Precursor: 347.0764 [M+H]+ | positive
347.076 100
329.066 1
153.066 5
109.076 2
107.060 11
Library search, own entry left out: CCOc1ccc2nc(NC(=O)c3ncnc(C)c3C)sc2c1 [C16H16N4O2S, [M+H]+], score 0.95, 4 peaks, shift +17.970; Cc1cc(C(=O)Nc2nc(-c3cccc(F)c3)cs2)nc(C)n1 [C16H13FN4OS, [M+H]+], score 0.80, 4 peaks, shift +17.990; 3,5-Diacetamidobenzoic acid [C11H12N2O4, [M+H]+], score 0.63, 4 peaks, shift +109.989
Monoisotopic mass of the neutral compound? 346.0700
What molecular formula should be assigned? C16H12F2N4OS
Best-matching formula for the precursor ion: C16H13F2N4OS+
2D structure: Cc1ncnc(C(=O)Nc2nc(-c3ccc(F)cc3F)cs2)c1C
Instrument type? Orbitrap ID-X
Collision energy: 20% (normalized)
